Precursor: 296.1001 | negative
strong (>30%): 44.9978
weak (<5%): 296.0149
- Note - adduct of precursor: [M+HCOO]-
- Determine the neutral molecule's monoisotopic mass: 251.1018
- Formula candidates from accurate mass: C10H13N5O3 (+0.2 ppm), C8H15F2N5S (+1.1 ppm), C10H21NO2S2 (+2.1 ppm), C7H14FN5O4 (-4.3 ppm)
- Write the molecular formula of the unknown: C10H13N5O3
- Identify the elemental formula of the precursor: C11H14N5O5-
- Superclass/class: Purine nucleosides / Purine 2-deoxyribonucleosides
- Natural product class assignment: Carbohydrates / Nucleosides
- Functional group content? alcohol; imidazole; pyrimidine
- SMILES: C1(O)CC(n2cnc3c(N)ncnc32)OC1CO
- What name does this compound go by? 2'-deoxyadenosine
- MS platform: Orbitrap ID-X
- Collision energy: NCE 15%
